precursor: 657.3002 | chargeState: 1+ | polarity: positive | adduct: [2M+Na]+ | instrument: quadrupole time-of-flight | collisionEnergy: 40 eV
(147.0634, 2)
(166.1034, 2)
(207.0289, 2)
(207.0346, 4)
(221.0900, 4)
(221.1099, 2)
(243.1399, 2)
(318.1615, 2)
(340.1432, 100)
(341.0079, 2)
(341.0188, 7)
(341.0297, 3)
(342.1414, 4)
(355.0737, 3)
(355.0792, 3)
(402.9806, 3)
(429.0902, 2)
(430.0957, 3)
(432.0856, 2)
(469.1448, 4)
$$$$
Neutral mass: 317.1540. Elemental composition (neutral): C17H20FN3O2. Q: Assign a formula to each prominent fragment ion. 340.1432 C17H20FN3NaO2+. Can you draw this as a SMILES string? Cc1noc(C)c1CNC(=O)N(Cc1cccc(F)c1)C1CC1.
